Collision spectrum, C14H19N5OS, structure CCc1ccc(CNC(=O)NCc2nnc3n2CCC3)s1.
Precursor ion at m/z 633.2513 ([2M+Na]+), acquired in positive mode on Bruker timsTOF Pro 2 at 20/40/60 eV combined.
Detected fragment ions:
ProductMz | rel. int.
:--- | :---
161.082 | 5
187.058 | 14
187.063 | 5
328.121 | 100
